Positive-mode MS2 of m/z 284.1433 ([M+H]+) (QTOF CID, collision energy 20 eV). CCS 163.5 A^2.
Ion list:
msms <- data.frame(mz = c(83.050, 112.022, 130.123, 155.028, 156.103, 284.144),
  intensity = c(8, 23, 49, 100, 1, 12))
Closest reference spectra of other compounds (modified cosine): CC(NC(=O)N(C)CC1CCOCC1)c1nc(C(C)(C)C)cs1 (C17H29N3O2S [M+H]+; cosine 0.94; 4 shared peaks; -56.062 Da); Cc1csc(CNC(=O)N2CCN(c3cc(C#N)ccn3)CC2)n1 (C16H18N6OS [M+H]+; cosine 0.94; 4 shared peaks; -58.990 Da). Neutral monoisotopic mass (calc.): 283.1354. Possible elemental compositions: C13H21N3O2S (+2.0 ppm), C11H26NO3PS (-3.8 ppm), C13H18FN3O3 (+9.9 ppm); 20 CHNOPSFCl formulas within 10 ppm. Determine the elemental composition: C13H21N3O2S. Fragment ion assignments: 155.028 C6H7N2OS+; 130.123 C7H16NO+; 112.022 C5H6NS+; 83.050 C5H7O+. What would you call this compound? 3-ethyl-1-[(4-methyl-1,3-thiazol-2-yl)methyl]-3-[(oxolan-3-yl)methyl]urea. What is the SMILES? CCN(CC1CCOC1)C(=O)NCc1nc(C)cs1.
